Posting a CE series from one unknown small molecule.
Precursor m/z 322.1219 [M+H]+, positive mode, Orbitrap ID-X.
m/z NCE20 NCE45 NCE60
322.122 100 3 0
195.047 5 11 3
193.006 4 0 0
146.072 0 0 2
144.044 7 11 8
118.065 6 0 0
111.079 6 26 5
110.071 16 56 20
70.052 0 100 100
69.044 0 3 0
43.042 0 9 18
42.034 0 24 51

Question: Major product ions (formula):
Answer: 195.047 C10H11O2S+, 111.079 C5H9N3+, 110.071 C5H8N3+
Question: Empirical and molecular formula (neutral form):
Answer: C15H19N3O3S
Question: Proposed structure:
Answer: Cc1n[nH]c(C)c1NS(=O)(=O)c1ccc2c(c1)CC(C)(C)O2
